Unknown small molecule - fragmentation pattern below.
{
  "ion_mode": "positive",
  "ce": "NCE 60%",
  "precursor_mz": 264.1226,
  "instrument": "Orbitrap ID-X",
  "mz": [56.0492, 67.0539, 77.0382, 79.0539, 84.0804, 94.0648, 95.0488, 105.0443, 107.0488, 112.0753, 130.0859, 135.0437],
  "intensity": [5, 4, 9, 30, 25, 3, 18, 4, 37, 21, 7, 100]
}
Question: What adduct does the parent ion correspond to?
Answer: [M+H]+
Question: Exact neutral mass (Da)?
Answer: 263.1158
Question: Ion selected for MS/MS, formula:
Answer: C14H18NO4+
Question: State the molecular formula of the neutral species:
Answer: C14H17NO4
Question: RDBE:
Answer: 7
Question: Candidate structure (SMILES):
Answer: Cc1ccc(O)c(C(=O)N2CCC(C(=O)O)CC2)c1
Question: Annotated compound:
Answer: 1-(2-hydroxy-5-methylbenzoyl)piperidine-4-carboxylic acid
